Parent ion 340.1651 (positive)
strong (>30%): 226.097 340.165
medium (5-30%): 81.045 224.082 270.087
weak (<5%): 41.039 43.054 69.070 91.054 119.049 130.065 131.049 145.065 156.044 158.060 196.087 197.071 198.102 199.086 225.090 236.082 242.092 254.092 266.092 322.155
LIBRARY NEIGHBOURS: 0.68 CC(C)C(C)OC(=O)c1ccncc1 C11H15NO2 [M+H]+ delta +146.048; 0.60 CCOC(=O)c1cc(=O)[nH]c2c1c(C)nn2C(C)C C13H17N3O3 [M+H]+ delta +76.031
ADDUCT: [M+H]+
NEUTRAL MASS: 339.1583
FORMULA: C19H21N3O3
FRAGMENTS: 270.087 C14H12N3O3+; 226.097 C13H12N3O+; 224.082 C13H10N3O+; 119.049 C8H7O+
RDBE: 11
SMILES: n1c(-c2ccc(OCCC(C)C)cc2)cc(C)n2nc(C(=O)O)cc12
NAME: 7-methyl-5-[4-(3-methylbutoxy)phenyl]pyrazolo[1,5-a]pyrimidine-2-carboxylic acid
INSTRUMENT: Orbitrap ID-X
COLLISION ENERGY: merged NCE 20/45/60
